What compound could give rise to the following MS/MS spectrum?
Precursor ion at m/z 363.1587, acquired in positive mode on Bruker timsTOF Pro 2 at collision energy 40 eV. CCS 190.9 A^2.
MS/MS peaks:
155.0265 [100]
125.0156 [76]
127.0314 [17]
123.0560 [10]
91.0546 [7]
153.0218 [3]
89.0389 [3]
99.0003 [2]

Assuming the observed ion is [M+H]+, M is 363.1587 - 1.0073 = 362.1514 Da.
Accurate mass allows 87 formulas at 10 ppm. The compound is C18H23ClN4O2 (+1.3 ppm, 9 rings plus double bonds).
The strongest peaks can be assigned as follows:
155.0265 C8H8ClO+, loss of C10H16N4O
127.0314 C7H8Cl+, loss of C11H16N4O2
125.0156 C7H6Cl+, loss of C11H18N4O2; chlorobenzyl
123.0560 C6H7N2O+, loss of C12H17ClN2O
91.0546 C7H7+, loss of C11H17ClN4O2; benzyl/tropylium
89.0389 C7H5+, loss of C11H19ClN4O2
Fragment-to-structure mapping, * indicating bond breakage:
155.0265 *Cc1cc(Cl)ccc1OC
127.0314 *Cc1cc(Cl)ccc1*
125.0156 *Cc1cc(Cl)ccc1*
123.0560 *C(=O)c1n[nH]c(C)c1C
The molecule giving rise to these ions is COc1ccc(Cl)cc1CN1CCN(C(=O)c2n[nH]c(C)c2C)CC1 (C18H23ClN4O2).
